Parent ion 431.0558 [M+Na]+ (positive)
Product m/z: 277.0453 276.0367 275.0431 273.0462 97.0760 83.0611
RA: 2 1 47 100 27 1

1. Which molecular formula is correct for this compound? C17H17ClN4O4S
2. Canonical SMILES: O=S(=O)(c1ccccc1Cl)N1CCN(Cc2nc(-c3ccco3)no2)CC1
3. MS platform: Bruker timsTOF Pro 2
4. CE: 40 eV
5. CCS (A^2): 188.6
